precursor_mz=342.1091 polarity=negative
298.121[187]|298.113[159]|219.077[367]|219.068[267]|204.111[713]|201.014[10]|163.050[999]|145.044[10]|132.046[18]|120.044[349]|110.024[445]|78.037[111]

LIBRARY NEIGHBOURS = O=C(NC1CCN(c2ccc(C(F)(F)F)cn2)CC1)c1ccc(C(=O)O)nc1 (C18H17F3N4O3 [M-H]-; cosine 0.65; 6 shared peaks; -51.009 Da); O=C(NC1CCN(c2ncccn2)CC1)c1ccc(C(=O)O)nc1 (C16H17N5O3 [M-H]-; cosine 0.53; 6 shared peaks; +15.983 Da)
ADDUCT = [M-H]-
CANDIDATE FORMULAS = C17H17N3O5 (-1.3 ppm), C18H18FN3OS (+2.7 ppm), C14H18FN3O6 (-4.6 ppm), C13H13N9O3 (+6.5 ppm), C12H18ClF4N5 (-6.7 ppm); 69 CHNOPSFCl formulas within 10 ppm
FORMULA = C17H17N3O5
SMILES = O=C(O)c1cccc(C(=O)NC2CCN(C(=O)c3ccoc3)CC2)n1
NAME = 6-{[1-(furan-3-carbonyl)piperidin-4-yl]carbamoyl}pyridine-2-carboxylic acid
INSTRUMENT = Bruker timsTOF Pro 2
COLLISION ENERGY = 40 eV
CCS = 201.9
